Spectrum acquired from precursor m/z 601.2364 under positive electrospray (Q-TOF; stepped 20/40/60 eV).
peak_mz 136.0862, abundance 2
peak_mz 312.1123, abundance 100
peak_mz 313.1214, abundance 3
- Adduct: [2M+Na]+
- Determine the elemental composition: C15H16FN3O2
- Main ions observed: 312.1123 C15H16FN3NaO2+
- Candidate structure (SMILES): Cc1ccc(C(=O)OCc2nnc(C)n2C2CC2)c(F)c1
